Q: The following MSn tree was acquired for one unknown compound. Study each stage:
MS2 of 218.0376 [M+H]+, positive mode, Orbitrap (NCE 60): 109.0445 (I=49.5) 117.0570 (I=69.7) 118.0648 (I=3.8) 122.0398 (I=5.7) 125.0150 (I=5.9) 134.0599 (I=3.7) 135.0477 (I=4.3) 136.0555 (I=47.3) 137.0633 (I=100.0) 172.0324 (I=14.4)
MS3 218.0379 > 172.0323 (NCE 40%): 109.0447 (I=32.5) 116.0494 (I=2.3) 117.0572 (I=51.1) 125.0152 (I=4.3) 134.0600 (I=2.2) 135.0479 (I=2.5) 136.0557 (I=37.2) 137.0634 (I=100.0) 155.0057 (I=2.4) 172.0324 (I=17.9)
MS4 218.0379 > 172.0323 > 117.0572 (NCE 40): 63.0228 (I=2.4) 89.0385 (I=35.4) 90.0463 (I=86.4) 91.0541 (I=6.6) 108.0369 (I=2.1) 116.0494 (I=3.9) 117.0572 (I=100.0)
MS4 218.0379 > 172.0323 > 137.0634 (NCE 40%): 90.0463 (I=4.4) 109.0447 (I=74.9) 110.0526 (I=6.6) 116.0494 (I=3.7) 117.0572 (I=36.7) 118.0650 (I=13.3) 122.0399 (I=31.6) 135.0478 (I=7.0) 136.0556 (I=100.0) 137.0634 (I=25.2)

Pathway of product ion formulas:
C9H10ClFNO2+ -(CH2O2)-> C8H8ClFN+ -(ClFH)-> C8H7N+
C9H10ClFNO2+ -(CH2O2)-> C8H8ClFN+ -(Cl)-> C8H8FN+
Q: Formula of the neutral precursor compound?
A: C9H9ClFNO2
Q: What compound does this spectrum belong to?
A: 2-CHLORO-6-FLUORO-DL-PHENYLALANINE
Q: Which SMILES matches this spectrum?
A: NC(Cc1c(F)cccc1Cl)C(=O)O
